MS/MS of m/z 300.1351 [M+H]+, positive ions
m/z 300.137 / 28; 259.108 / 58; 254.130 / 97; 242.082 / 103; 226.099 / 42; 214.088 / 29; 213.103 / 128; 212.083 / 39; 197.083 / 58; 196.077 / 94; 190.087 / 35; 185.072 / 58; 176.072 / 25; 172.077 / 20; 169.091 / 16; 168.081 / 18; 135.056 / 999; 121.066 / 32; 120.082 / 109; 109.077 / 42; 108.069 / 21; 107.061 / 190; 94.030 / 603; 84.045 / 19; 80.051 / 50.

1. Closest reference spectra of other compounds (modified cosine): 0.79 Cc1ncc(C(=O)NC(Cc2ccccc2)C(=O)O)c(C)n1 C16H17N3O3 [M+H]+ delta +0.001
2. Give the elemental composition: C16H17N3O3
3. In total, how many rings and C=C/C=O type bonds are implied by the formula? 10
4. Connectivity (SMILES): C(C)(C(=O)O)c1ccc(NC(=O)c2cnc(C)nc2C)cc1
5. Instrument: Bruker timsTOF Pro 2
6. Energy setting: 40 eV
7. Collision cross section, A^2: 163.9
